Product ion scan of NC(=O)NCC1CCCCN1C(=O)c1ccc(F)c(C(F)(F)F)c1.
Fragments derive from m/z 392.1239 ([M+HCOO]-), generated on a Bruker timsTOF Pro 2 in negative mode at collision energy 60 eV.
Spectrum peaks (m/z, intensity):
92.9952 197
139.0874 48 C7H11N2O-
143.0095 507
163.0173 999 C7H3F4-
Collision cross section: 183.4
